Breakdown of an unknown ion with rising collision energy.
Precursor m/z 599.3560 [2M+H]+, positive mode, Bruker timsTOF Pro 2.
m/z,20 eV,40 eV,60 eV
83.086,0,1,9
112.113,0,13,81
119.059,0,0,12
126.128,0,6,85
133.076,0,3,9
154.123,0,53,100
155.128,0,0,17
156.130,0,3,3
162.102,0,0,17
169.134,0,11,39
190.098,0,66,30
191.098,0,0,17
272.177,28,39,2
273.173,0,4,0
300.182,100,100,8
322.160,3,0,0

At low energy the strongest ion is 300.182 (C16H22N5O+), but at high energy 154.123 (C9H16NO+) outgrows it.
FRAGMENTS: 300.182 C16H22N5O+; 154.123 C9H16NO+; 126.128 C8H16N+; 112.113 C7H14N+
FORMULA: C16H21N5O
SMILES: n1nc(-c2ccccc2)nn1CC(=O)N(C)C1CCCCC1
